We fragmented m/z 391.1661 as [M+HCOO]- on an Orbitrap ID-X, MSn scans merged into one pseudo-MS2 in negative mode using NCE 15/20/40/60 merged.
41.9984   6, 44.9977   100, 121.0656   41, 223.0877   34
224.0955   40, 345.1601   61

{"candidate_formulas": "C22H22N2O2 (-0.7 ppm), C11H27FN4O5S (-2.1 ppm), C16H27ClF4O (-2.2 ppm), C12H28FN2O6P (+2.9 ppm); 25 CHNOPSFCl formulas within 5 ppm", "formula": "C22H22N2O2", "precursor_ion": "C23H23N2O4-", "diagnostic_ions": "41.9984 = cyanate", "smiles": "Cc1ccc(OCc2ccc(C(=O)NCc3cccnc3)cc2)cc1C"}
